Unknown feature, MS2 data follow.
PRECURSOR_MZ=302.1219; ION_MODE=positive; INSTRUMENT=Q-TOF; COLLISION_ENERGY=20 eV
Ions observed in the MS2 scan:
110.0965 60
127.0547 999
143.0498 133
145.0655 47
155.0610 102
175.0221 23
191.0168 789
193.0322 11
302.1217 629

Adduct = [M+H-H2O]+
Precursor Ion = C17H20NO2S+
Formula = C17H21NO3S
Rdbe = 8
Smiles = CC(C)(O)C1CCCN1S(=O)(=O)c1cccc2ccccc12
